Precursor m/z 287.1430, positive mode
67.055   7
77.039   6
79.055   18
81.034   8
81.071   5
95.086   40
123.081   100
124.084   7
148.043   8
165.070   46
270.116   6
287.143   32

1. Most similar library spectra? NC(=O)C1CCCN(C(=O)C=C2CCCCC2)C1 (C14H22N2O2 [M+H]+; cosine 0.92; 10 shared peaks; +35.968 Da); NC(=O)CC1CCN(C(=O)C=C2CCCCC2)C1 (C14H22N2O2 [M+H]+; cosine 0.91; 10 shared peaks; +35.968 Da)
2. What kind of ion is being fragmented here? [M+H]+
3. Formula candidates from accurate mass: C13H22N2O3S (+2.1 ppm), C11H24F2N2S2 (+2.9 ppm), C10H21ClF2N4O (-5.1 ppm), C15H20F2O3 (-8.1 ppm); 27 CHNOPSFCl formulas within 10 ppm
4. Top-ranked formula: C13H22N2O3S
5. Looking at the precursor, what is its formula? C13H23N2O3S+
6. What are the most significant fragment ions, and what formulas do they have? 123.081 C8H11O+; 95.086 C7H11+; 79.055 C6H7+
7. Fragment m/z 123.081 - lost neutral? C5H12N2O2S
8. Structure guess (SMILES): NS(=O)(=O)CC1CCCN1C(=O)C1C2CCCCC21
9. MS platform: Bruker timsTOF Pro 2
10. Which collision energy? 20/40/60 eV combined
